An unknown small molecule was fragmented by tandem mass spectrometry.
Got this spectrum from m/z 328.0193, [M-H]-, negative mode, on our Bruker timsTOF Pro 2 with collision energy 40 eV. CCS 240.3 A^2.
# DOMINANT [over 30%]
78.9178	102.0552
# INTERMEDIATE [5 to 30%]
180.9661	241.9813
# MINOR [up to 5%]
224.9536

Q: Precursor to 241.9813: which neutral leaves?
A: C4H6O2
Q: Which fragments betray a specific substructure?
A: 78.9178 = bromide
Q: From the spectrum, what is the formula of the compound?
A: C13H16BrNO4
Q: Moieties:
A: carboxylic acid; amide; methoxy; benzene ring; aryl bromide
Q: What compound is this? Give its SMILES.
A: COCCC(=O)NC(CC(=O)O)c1cccc(Br)c1
